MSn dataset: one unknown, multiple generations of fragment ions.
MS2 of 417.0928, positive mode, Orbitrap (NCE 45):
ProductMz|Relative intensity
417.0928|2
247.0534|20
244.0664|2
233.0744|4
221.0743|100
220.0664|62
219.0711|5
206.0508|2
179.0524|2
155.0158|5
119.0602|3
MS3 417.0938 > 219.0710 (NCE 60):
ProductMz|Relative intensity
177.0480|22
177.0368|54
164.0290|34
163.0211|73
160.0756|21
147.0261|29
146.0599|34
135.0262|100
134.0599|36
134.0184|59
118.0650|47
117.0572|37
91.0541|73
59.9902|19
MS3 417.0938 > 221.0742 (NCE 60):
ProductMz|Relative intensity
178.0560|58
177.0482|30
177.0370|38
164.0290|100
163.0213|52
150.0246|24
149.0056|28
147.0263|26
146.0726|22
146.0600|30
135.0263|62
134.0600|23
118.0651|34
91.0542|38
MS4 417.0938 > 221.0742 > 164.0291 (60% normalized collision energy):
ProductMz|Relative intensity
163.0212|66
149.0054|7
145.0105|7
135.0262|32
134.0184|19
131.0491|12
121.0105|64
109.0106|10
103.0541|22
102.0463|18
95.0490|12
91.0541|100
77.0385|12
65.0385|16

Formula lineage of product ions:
C20H21N2O4S2+ -(C9H8O3S)-> C11H13N2OS+
Adduct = [M+H]+
Formula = C20H20N2O4S2
Smiles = COc1ccc(-c2nc(NC(=O)CS(=O)(=O)c3ccc(C)cc3)sc2C)cc1
